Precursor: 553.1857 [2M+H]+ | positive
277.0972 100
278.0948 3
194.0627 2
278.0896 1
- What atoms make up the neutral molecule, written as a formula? C12H12F4N2O
- Ring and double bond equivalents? 6
- Instrument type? Bruker timsTOF Pro 2
- Which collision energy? 20 eV
- CCS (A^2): 220.0
